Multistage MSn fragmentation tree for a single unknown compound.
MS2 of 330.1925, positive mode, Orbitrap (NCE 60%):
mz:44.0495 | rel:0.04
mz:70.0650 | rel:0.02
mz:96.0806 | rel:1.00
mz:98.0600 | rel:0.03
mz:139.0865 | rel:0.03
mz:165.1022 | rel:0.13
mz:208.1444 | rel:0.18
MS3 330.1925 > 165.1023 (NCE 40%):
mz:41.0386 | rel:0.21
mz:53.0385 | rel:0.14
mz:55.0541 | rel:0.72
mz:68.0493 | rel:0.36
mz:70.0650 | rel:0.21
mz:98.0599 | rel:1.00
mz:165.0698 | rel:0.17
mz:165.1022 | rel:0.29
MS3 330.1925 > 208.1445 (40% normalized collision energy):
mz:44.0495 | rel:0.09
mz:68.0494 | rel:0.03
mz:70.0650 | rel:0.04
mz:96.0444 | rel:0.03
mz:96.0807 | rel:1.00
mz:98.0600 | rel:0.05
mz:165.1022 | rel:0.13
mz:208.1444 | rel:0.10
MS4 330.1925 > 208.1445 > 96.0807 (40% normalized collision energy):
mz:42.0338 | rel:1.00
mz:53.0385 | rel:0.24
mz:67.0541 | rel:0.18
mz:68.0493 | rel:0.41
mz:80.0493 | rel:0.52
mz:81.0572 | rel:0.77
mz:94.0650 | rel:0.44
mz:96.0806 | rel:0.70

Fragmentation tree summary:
C17H24N5O2+ -(C8H11N3O)-> C9H13N2O+
C17H24N5O2+ -(C6H6N2O)-> C11H18N3O+ -(C5H8N2O)-> C6H10N+
1. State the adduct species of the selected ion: [M+H]+
2. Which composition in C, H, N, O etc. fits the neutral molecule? C17H23N5O2
3. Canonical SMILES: CC(C)c1nnc(C2CCN(CC(=O)Nc3cccnc3)CC2)o1
